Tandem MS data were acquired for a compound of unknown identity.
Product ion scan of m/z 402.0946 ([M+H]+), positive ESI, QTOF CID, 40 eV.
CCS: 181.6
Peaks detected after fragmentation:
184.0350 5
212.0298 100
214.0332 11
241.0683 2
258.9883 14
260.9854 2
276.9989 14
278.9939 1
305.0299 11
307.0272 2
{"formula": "C19H19N3O3S2", "smiles": "CCS(=O)(=O)c1ccc(Sc2ccccc2C(=O)Nc2cnn(C)c2)cc1", "name": "2-{[4-(ethanesulfonyl)phenyl]sulfanyl}-N-(1-methyl-1H-pyrazol-4-yl)benzamide"}
